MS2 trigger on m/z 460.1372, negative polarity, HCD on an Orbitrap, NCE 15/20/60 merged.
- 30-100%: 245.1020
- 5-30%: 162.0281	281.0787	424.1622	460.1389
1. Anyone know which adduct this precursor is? [M+Cl]-
2. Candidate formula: C19H22F3N5O3
3. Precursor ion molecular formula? C19H22ClF3N5O3-
4. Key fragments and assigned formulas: 424.1622 C19H21F3N5O3-, 245.1020 C10H12F3N4-, 162.0281 C5H3F3N3-
5. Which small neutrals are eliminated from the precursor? ClH (hydrogen chloride) to 424.1622
6. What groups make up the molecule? methoxy, urea, benzene ring, piperidine, pyrimidine, trifluoromethyl
7. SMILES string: COc1ccc(NC(=O)N2CCC(Nc3cc(C(F)(F)F)ncn3)CC2)cc1OC
